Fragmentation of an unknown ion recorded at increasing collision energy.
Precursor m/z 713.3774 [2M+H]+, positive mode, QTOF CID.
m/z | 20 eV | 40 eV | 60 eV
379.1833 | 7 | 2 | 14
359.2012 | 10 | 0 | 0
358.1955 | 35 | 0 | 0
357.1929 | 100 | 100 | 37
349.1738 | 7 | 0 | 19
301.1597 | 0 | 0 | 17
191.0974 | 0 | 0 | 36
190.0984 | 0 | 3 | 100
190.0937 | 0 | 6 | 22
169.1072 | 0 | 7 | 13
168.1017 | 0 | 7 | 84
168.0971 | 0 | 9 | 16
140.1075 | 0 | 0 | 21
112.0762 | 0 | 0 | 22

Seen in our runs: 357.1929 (C19H25N4O3+) tops the low-energy scan, 190.0984 (C10H12N3O+) tops the high-energy scan.
FRAGMENTS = 357.1929 C19H25N4O3+, 190.0984 C10H12N3O+, 168.1017 C9H14NO2+, 140.1075 C8H14NO+, 112.0762 C6H10NO+
FORMULA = C19H24N4O3
SMILES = CCC(=O)N1CCCC(C(=O)N(C)Cc2nc3ccccc3c(=O)[nH]2)C1
